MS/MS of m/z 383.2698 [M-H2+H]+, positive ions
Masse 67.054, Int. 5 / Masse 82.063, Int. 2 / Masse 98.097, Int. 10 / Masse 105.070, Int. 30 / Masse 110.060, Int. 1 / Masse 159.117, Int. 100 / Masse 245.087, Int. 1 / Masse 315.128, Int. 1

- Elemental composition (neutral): C24H36N2O2
- 2D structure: c1cccc(C2(C(=O)N3CCC(OCCN4CCCC4)CC3)CCCC2)c1C
- Instrument: Bruker timsTOF Pro 2
- Which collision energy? 40 eV
- Collision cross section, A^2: 190.8
